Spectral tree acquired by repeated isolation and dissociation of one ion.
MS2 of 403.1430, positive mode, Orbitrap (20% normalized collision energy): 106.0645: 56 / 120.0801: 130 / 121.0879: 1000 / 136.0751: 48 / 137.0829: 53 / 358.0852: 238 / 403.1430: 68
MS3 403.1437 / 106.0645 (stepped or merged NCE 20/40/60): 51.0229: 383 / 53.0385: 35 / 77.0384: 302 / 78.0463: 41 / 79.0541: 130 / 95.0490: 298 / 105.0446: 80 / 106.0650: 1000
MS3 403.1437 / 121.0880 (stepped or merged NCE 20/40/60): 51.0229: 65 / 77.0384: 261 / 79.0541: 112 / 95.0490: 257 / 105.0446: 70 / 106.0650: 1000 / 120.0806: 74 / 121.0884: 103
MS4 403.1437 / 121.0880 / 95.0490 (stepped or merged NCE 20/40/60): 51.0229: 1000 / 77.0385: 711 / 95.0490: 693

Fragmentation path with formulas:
C19H23N4O4S+, minus C12H15N3O4S gives C7H8N+
C19H23N4O4S+, minus C11H12N3O4S gives C8H11N+
Ion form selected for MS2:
[M+H]+
Write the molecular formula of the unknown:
C19H22N4O4S
Name:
5-{4-[ETHYL(PHENYL)SULFAMOYL]-5-METHYLFURAN-2-YL}-N,N-DIMETHYL-1H-PYRAZOLE-4-CARBOXAMIDE
Structure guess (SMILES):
CCN(c1ccccc1)S(=O)(=O)c1cc(-c2[nH]ncc2C(=O)N(C)C)oc1C
